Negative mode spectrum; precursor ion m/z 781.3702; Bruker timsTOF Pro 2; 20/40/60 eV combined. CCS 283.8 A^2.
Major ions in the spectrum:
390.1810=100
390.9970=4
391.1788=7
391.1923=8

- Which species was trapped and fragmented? [2M-H]-
- What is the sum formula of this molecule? C23H25N3O3
- Annotate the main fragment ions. 390.1810 C23H24N3O3-
